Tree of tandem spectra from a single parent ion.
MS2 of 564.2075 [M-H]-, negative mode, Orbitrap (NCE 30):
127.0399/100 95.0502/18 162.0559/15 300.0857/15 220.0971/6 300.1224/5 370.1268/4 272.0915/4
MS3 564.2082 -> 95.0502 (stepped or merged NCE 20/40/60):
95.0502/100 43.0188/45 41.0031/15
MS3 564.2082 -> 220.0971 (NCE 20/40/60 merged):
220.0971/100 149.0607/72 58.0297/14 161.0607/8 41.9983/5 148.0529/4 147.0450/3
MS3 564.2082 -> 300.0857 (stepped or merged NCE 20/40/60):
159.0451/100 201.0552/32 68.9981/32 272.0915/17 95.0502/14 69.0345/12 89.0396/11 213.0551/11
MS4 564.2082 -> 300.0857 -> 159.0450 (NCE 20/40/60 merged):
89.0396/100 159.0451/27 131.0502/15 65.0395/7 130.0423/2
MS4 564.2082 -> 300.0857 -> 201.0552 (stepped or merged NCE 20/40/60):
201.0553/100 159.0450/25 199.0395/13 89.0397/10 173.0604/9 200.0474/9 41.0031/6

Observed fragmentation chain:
C27H34NO12- -(C21H27NO11)-> C6H7O-
C27H34NO12- -(C15H20O9)-> C12H14NO3-
C27H34NO12- -(C14H18NO4)-> C13H16O8- -(C3H9O6)-> C10H7O2-
C27H34NO12- -(C14H18NO4)-> C13H16O8- -(CH7O5)-> C12H9O3-
formula	C27H35NO12
name	Ipecoside
smiles	C=CC1C(OC2OC(CO)C(O)C(O)C2O)OC=C(C(=O)OC)C1CC1c2cc(O)c(O)cc2CCN1C(C)=O
reported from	Carapichea ipecacuanha, Psychotria borucana
